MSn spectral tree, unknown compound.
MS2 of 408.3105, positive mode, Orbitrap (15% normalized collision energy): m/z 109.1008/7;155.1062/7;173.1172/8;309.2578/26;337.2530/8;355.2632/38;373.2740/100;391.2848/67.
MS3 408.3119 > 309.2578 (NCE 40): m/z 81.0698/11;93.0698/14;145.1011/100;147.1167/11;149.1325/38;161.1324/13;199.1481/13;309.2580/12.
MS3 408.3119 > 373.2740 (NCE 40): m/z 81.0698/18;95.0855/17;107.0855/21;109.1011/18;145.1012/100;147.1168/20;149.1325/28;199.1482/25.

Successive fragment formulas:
C24H42NO4+ -(CH9NO4)-> C23H33+
C24H42NO4+ -(H5NO)-> C24H37O3+
ADDUCT: [M+NH4]+
FORMULA: C24H38O4
CLASS: Lipids and lipid-like molecules > Steroids and steroid derivatives > Bile acids, alcohols and derivatives
SMILES: CC(CCC(=O)O)C1CCC2C3CCC4CC(O)CCC4(C)C3CC(=O)C12C
NAME: 12-Ketolithocholic acid
